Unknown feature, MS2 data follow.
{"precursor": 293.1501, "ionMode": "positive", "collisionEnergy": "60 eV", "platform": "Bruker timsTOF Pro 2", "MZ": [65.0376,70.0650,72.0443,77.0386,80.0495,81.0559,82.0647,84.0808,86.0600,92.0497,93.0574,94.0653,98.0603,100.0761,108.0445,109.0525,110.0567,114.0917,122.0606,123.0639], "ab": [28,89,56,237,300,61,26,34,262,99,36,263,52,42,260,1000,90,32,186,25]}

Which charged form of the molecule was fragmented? [M+H]+. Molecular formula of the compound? C15H20N2O4. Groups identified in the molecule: amide, benzene ring, morpholine. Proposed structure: CC(=O)Nc1ccc(OCC(=O)N2CCOC(C)C2)cc1.
